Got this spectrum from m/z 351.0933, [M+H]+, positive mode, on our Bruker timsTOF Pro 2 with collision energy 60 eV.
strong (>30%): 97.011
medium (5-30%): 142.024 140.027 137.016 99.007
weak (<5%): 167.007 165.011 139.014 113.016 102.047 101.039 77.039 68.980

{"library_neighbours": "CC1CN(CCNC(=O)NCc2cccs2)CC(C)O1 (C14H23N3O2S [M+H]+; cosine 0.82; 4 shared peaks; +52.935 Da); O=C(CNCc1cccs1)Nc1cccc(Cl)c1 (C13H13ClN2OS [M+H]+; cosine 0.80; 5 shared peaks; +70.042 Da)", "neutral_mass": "350.0856", "candidate_formulas": "C10H19ClN8S2 (-0.7 ppm), C17H19ClN2O2S (+1.3 ppm), C13H12F2N8S (-3.8 ppm), C16H16FN2O4P (+8.1 ppm), C12H17ClF2N6S (-9.1 ppm); 116 CHNOPSFCl formulas within 10 ppm", "formula": "C17H19ClN2O2S", "fragments": "140.027 C7H7ClN+, 102.047 C8H6+, 97.011 C5H5S+", "smiles": "CC(=O)NC(CC(=O)N(C)Cc1cccs1)c1ccc(Cl)cc1"}
